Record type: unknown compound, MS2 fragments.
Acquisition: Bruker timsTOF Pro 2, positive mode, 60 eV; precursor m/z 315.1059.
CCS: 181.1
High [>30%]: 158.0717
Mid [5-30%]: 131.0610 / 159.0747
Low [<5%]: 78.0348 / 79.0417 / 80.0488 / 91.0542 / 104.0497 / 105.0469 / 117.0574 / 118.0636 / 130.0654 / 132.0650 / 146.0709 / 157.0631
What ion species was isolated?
[M+H]+
Give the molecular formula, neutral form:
C16H12F2N4O
Contained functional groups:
amide; benzene ring; pyridine; pyrazole; aryl fluoride
Report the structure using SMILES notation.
O=C(Cn1nccc1-c1ccncc1)Nc1ccc(F)c(F)c1
Name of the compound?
N-(3,4-difluorophenyl)-2-[5-(pyridin-4-yl)-1H-pyrazol-1-yl]acetamide
